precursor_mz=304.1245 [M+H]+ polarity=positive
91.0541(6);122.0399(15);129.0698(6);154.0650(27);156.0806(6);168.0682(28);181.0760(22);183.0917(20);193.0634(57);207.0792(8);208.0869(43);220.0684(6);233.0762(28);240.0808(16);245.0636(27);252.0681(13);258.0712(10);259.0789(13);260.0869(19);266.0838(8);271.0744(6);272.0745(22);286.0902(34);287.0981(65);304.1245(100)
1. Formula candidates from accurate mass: C13H22ClN3OS (0.0 ppm), C19H14FN3 (+0.2 ppm), C8H19F2N5O3S (-1.5 ppm), C9H12F3N9 (+1.5 ppm), C10H23ClFN3O2S (-3.7 ppm); 17 CHNOPSFCl formulas within 5 ppm
2. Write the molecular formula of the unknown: C19H14FN3
3. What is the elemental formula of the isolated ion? C19H15FN3+
4. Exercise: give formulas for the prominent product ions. 287.0981 C19H12FN2+, 286.0902 C19H11FN2+, 208.0869 C13H10N3+, 193.0634 C12H7N3+, 168.0682 C11H8N2+
5. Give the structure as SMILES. c1(-c2cc(-c3ccc(C)cc3)c(C#N)c(N)n2)ccc(F)cc1
6. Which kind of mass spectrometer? Orbitrap ID-X
7. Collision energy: NCE 60
